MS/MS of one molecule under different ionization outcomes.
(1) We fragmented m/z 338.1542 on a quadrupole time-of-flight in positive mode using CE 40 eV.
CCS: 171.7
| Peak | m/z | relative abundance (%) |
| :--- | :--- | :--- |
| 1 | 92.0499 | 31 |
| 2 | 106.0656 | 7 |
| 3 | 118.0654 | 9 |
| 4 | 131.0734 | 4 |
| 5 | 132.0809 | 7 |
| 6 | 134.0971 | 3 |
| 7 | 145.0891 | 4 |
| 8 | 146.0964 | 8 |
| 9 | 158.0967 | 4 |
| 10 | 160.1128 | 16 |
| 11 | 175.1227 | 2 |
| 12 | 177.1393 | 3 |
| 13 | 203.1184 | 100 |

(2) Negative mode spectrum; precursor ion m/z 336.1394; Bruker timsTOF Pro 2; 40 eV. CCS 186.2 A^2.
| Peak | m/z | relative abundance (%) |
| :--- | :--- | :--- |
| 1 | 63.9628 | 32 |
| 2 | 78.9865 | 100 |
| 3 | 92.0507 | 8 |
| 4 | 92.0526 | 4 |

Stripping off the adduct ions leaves 337.1469 from 338.1542 as [M+H]+; 337.1467 from 336.1394 as [M-H]-.
Formula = C16H23N3O3S
Fragments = from the [M+H]+ precursor, 203.1184 C12H15N2O+; 160.1128 C11H14N+; 146.0964 C10H12N+; 118.0654 C8H8N+; 92.0499 C6H6N+
Name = N-(1,1-dioxo-1lambda6-thiolan-3-yl)-4-[(pyridin-3-yl)methyl]piperidine-1-carboxamide
Smiles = O=C(NC1CCS(=O)(=O)C1)N1CCC(Cc2cccnc2)CC1
